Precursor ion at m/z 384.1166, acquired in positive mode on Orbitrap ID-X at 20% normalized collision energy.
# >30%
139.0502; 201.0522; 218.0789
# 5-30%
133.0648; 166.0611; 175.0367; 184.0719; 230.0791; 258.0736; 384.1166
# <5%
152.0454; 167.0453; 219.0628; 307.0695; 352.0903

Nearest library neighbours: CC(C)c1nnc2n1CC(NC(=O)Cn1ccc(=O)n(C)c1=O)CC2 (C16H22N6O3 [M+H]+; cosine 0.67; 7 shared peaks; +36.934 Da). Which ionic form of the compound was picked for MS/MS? [M+H]+. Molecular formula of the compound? C17H16F3N3O4. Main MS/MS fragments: 218.0789 C10H11F3NO+; 201.0522 C10H8F3O+; 139.0502 C6H7N2O2+. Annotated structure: COC(=O)c1cnn(CC(=O)NC2(c3ccc(OC(F)(F)F)cc3)CC2)c1.
